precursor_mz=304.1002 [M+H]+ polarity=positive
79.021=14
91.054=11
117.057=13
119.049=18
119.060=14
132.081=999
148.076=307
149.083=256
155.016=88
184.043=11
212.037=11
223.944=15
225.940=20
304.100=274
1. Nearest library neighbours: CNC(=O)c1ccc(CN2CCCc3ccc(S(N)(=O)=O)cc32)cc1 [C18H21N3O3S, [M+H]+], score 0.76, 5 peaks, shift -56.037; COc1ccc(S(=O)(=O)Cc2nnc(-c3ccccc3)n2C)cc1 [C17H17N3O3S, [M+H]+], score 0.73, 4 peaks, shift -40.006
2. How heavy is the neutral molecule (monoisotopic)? 303.0929
3. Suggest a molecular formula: C16H17NO3S
4. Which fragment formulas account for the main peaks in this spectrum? 155.016 C7H7O2S+, 149.083 C9H11NO+, 148.076 C9H10NO+, 132.081 C9H10N+
5. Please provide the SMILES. Cc1ccc(S(=O)(=O)N(C)CC(=O)c2ccccc2)cc1
6. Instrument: Orbitrap ID-X
7. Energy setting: 15% (normalized)
